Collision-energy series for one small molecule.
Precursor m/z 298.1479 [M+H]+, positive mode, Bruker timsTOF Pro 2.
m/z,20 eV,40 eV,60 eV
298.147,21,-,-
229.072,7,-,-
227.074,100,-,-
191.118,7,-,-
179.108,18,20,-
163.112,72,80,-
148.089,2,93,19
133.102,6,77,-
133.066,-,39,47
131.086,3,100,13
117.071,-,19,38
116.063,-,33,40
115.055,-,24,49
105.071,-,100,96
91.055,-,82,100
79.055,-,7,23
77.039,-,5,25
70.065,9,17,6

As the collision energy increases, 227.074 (C11H15O3S+) gives way to 91.055 (C7H7+) as the dominant ion.
Assigned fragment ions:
227.074 C11H15O3S+; 163.112 C11H15O+; 148.089 C10H12O+; 133.102 C10H13+; 131.086 C10H11+; 117.071 C9H9+; 105.071 C8H9+; 91.055 C7H7+
What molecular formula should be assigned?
C15H23NO3S
Structure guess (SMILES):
COc1cc(C)c(S(=O)(=O)N2CCCC2)cc1C(C)C
